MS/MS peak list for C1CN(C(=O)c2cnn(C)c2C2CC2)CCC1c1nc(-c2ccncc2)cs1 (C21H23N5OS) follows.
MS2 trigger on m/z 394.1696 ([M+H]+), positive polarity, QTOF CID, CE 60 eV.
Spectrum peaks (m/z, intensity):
{x 80.0501 | int 0.22 | label C5H6N+ / x 82.0659 | int 0.09 | label C5H8N+ / x 93.0578 | int 0.09 | label C6H7N+ / x 94.0656 | int 0.32 | label C6H8N+ / x 104.0500 | int 0.20 | label C7H6N+ / x 105.0457 | int 0.19 | label C6H5N2+ / x 106.0529 | int 0.11 | label C6H6N2+ / x 121.0765 | int 1.00 | label C7H9N2+ / x 136.0220 | int 0.25 | label C7H6NS+ / x 149.0714 | int 0.31 | label C8H9N2O+ / x 189.0488 | int 0.18 | label C10H9N2S+ / x 201.0485 | int 0.14 | label C11H9N2S+ / x 203.0641 | int 0.15 | label C11H11N2S+ / x 213.0487 | int 0.09 | label C12H9N2S+ / x 214.0556 | int 0.09 | label C12H10N2S+ / x 229.0799 | int 0.11 | label C13H13N2S+}
Ion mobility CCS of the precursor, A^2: 197.5
